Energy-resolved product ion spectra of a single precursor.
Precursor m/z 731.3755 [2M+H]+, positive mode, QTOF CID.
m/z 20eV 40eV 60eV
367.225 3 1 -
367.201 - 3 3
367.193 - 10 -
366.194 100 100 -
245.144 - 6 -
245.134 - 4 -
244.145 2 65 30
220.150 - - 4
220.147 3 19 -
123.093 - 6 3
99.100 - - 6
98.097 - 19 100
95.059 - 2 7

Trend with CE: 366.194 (C20H24N5O2+) dominant early, 98.097 (C6H12N+) dominant late.
Fragments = 366.194 C20H24N5O2+, 244.145 C14H18N3O+, 220.147 C12H18N3O+, 98.097 C6H12N+
Formula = C20H23N5O2
Smiles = Cn1cc(CC(=O)N2CCCCCC2c2noc(-c3ccccc3)n2)cn1
